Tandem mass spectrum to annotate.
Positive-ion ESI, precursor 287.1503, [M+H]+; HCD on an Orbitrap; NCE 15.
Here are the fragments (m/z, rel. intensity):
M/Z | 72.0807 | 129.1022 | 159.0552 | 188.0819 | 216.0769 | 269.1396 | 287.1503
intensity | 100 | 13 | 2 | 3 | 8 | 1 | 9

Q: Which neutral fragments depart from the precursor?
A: C4H9N (pyrrolidine) to 216.0769
Q: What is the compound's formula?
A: C15H18N4O2
Q: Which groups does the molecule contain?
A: amide, benzene ring, pyrrolidine, pyrazole
Q: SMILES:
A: n1cc2cc(CC(=O)NCC(=O)N3CCCC3)ccc2[nH]1
